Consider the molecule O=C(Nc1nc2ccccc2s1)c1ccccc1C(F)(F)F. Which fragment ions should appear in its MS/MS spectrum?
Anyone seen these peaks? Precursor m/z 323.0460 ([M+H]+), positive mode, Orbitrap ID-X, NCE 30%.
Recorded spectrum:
strong (>30%): 173.0210
medium (5-30%): 283.0340 303.0403 323.0462
